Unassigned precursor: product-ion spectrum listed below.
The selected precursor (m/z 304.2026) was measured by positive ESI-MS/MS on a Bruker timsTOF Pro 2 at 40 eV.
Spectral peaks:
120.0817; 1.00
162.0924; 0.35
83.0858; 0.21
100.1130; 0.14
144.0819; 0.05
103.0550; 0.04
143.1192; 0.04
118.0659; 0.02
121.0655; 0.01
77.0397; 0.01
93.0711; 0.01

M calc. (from [M+H]+): 304.2026 - 1.0073 = 303.1953 Da
Note: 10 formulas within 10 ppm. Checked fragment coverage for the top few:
C10H25N9S -0.1 ppm, 73%
C17H25N3O2 +2.1 ppm, 100%
C10H22FN9O +7.2 ppm, 76%
C17H25N3O2 explains the most fragment signal, so it is taken as the formula (+2.1 ppm, 7 rings plus double bonds).
Annotated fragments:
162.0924 C10H12NO+, loss of C7H14N2O
144.0819 C10H10N+, loss of C7H16N2O2
143.1192 C7H15N2O+, loss of C10H11NO
120.0817 C8H10N+, loss of C9H16N2O2
103.0550 C8H7+, loss of C9H19N3O2
100.1130 C6H14N+, loss of C11H12N2O2
83.0858 C6H11+, loss of C11H15N3O2
Structural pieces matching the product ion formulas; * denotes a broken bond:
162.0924 *C(C)c1cccc(NC(C)=O)c1
143.1192 *NC(=O)NC1CCCCC1
103.0550 *c1cccc(C(*)C)c1
100.1130 *NC1CCCCC1
Formula C17H25N3O2 - structure CC(=O)Nc1cccc(C(C)NC(=O)NC2CCCCC2)c1.
Positional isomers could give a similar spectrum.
